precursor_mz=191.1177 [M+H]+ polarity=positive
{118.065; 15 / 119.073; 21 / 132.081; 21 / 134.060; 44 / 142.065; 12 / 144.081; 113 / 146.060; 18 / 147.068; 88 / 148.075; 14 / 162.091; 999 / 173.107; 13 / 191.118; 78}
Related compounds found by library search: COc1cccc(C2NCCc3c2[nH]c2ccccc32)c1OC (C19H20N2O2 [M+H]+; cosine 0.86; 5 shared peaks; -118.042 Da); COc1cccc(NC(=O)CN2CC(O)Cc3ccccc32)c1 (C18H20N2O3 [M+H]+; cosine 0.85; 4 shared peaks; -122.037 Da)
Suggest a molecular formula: C11H14N2O
Proposed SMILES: c1cnc2c(c1)COC21CCNCC1
MS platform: Orbitrap ID-X
Which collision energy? NCE 45
